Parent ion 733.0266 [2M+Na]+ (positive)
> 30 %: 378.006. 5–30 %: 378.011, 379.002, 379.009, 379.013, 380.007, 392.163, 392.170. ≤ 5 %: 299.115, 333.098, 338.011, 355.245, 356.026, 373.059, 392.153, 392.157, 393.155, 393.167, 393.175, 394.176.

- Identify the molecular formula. C14H13NO6S2
- Which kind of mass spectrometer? Bruker timsTOF Pro 2
- Which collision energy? 20 eV
